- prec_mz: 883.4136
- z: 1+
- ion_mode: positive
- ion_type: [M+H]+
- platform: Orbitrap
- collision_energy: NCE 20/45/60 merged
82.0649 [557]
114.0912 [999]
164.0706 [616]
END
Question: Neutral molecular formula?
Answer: C49H54N8O8
Question: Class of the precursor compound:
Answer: Organoheterocyclic compounds / Naphthopyrans
Question: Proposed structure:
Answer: COCC1CC(c2ncc(-c3ccc4c(c3)COc3cc5c(ccc6[nH]c(C7CCC(C)N7C(=O)C(NC(=O)OC)C(C)C)nc65)cc3-4)[nH]2)N(C(=O)C(NC(=O)OC)c2ccccc2)C1
Question: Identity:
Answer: Velpatasvir
